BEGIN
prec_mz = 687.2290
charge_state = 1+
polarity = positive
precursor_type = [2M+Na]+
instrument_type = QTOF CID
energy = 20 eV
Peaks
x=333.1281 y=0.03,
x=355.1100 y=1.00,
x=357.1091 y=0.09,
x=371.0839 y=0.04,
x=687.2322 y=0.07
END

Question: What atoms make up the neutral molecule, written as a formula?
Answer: C17H20N2O3S
